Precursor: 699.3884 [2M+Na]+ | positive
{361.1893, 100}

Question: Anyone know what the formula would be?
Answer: C21H26N2O2
Question: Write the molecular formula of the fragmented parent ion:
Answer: C42H52N4NaO4+
Question: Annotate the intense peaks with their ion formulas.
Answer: 361.1893 C21H26N2NaO2+
Question: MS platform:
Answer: Bruker timsTOF Pro 2
Question: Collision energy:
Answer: 40 eV
Question: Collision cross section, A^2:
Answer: 261.1
